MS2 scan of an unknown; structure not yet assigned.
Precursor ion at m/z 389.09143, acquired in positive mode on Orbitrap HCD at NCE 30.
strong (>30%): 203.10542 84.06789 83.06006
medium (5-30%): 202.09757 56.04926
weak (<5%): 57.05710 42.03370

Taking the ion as [M+H]+, the neutral mass is 389.09143 - 1.0073 = 388.0842 Da.
Mass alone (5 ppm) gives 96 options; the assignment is C17H16N4O5S, error 0.0 ppm, RDBE 12.
So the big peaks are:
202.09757 C11H12N3O+, loss of C6H5NO4S
84.06789 C4H8N2+, loss of C13H9N2O5S
83.06006 C4H7N2+, loss of C13H10N2O5S
Fragment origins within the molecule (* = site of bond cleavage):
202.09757 *Nc1c(C)n(C)n(-c2ccccc2)c1=O
Identified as Cc1c(NS(=O)(=O)c2ccccc2[N+](=O)[O-])c(=O)n(-c2ccccc2)n1C (molecular formula C17H16N4O5S).
